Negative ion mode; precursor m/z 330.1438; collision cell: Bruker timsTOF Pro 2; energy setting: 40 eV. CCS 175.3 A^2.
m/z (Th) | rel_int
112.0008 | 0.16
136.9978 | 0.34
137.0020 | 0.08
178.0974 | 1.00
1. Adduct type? [M-H]-
2. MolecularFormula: C15H20F3N3O2
3. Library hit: N-{1-[5-(trifluoromethyl)-1,2,4-oxadiazol-3-yl]cycloheptyl}cyclobutanecarboxamide
4. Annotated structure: O=C(NC1(c2noc(C(F)(F)F)n2)CCCCCC1)C1CCC1
